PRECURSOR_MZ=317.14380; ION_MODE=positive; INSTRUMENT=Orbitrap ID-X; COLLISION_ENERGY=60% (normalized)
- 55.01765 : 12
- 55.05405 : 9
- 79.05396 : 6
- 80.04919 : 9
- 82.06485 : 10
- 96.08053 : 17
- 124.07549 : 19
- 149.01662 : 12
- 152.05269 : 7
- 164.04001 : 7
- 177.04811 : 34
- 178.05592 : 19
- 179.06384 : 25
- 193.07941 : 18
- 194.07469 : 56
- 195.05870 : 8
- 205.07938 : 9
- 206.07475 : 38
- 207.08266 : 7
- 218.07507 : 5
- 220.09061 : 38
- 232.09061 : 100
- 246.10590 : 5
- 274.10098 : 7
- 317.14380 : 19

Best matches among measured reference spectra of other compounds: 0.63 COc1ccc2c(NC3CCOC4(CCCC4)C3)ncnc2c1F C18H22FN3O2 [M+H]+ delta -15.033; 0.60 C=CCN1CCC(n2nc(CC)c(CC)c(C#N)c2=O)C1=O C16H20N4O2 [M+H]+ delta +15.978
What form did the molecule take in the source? [M+H]+
Uncharged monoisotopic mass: 316.1358
Formula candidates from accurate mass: C11H23F2N2O4P (+0.5 ppm), C13H27ClFO3P (-1.6 ppm), C16H20N4OS (+2.3 ppm), C21H17FN2 (-3.3 ppm), C15H22ClFN2O2 (+3.6 ppm); 21 CHNOPSFCl formulas within 5 ppm
Based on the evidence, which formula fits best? C16H20N4OS
Structure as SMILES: C12CCC(=O)N1CCN(c1nc(CC)nc3c(C)csc13)C2
